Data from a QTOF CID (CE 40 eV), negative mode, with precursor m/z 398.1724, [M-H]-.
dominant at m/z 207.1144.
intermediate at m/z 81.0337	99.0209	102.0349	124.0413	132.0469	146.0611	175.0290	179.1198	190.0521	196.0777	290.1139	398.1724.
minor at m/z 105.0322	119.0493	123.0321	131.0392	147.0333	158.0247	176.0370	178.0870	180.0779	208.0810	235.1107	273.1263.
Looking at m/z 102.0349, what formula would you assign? C7H4N-
What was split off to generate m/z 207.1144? C10H9NO3
Empirical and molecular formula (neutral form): C21H25N3O5
Rings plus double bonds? 11
Identify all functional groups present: amide, methoxy, benzene ring, piperidine, furan
Structure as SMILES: COc1ccccc1C(=O)NCC(=O)N1CCC(NC(=O)c2ccoc2C)CC1
Give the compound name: N-(1-{2-[(2-methoxyphenyl)formamido]acetyl}piperidin-4-yl)-2-methylfuran-3-carboxamide
